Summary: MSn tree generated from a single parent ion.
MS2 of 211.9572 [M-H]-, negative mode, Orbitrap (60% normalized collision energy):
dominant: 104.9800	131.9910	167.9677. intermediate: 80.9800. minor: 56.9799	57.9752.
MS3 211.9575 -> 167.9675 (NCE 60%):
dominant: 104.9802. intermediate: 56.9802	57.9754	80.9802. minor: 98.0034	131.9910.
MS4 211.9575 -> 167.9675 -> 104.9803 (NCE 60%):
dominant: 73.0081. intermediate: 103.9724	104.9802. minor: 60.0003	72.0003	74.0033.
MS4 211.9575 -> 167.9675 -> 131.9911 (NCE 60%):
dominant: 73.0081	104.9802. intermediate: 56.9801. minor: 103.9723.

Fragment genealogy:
C8H3ClNO2S- -(CO2)-> C7H3ClNS- -(ClH)-> C7H2NS-
Which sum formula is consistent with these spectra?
C8H4ClNO2S
Predicted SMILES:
O=C(O)c1csc2ncc(Cl)cc12
Compound:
5-chlorothieno[2,3-b]pyridine-3-carboxylic acid
